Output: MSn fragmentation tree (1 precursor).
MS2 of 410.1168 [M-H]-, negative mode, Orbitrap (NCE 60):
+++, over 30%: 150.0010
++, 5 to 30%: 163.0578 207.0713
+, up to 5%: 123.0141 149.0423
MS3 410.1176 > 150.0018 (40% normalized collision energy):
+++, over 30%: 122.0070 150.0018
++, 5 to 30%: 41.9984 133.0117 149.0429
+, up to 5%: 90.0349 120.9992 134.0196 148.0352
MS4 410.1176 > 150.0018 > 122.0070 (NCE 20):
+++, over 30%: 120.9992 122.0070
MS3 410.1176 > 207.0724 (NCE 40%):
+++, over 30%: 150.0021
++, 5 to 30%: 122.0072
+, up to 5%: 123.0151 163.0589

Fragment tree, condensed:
C21H20N3O4S- -(C14H16N2O3)-> C7H4NOS- -(CO)-> C6H4NS-
C21H20N3O4S- -(C10H7N2O3)-> C11H13NOS-
- Which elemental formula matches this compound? C21H21N3O4S
- Structure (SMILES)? c1cc(SCc2nnc(-c3ccc4c(c3)OCO4)o2)ccc1NC(=O)CCCC
- Compound: N-[4-({[5-(2H-1,3-BENZODIOXOL-5-YL)-1,3,4-OXADIAZOL-2-YL]METHYL}SULFANYL)PHENYL]PENTANAMIDE
